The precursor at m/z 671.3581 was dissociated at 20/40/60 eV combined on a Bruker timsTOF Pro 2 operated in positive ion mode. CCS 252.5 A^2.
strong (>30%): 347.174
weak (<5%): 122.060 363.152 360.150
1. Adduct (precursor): [2M+Na]+
2. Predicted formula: C20H24N2O2
3. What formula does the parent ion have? C40H48N4NaO4+
4. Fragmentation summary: 347.174 C20H24N2NaO2+
5. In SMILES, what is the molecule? O=C(NC1CCCOCC1)NC1CC1c1ccc2ccccc2c1
